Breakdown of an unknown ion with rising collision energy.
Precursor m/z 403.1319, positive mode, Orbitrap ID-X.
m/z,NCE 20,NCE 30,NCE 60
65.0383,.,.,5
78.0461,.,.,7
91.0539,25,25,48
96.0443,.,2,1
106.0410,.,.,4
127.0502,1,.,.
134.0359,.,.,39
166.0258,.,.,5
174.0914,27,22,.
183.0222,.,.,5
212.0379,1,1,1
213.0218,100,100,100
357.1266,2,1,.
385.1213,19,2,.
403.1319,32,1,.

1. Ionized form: [M+H]+
2. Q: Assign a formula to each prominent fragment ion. 385.1213 C20H21N2O4S+; 213.0218 C9H9O4S+; 174.0914 C11H12NO+; 134.0359 C8H6O2+; 91.0539 C7H7+
3. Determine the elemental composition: C20H22N2O5S
4. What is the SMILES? COc1ccc(S(C)(=O)=O)cc1C(=O)NC1CCN(Cc2ccccc2)C1=O
